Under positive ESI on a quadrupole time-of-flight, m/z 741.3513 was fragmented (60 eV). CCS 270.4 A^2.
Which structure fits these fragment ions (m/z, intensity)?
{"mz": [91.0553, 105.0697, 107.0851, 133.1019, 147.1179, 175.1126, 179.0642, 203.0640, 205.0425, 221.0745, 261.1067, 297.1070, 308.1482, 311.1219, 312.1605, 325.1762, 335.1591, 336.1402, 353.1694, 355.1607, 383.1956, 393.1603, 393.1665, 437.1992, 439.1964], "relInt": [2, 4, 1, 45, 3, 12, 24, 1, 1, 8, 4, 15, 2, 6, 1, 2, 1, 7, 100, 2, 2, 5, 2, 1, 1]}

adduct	[2M+H]+
neutral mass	370.1715
precursor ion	C42H53N4O4S2+
fragments	353.1694 C21H25N2OS+, 297.1070 C17H17N2OS+, 179.0642 C9H11N2S+, 175.1126 C12H15O+, 133.1019 C10H13+
formula	C21H26N2O2S
rdbe	10
groups	amide, alcohol, nitrile, thiophene
smiles	N#Cc1c(NC(=O)CC23CC4CC(CC(O)(C4)C2)C3)sc2c1CCCC2
